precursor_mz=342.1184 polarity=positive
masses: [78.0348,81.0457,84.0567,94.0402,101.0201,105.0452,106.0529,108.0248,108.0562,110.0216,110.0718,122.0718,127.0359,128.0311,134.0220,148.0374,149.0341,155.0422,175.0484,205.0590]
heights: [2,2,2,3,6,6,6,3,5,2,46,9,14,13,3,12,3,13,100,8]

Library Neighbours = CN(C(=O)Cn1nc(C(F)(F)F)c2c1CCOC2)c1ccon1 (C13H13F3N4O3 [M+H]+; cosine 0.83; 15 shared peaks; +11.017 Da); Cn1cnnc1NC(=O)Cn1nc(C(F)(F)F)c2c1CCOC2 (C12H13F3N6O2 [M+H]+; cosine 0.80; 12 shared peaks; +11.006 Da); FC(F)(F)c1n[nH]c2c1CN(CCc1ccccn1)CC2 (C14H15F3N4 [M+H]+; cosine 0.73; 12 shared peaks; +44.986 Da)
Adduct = [M+H]+
Formula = C14H14F3N5O2
Fragments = 175.0484 C7H6F3N2+, 122.0718 C6H8N3+, 110.0718 C5H8N3+
Smiles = O=C(Cn1nc(C(F)(F)F)c2c1CCOC2)N1CCn2nccc21
Instrument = Bruker timsTOF Pro 2
Collision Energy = 60 eV
Ccs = 175.2
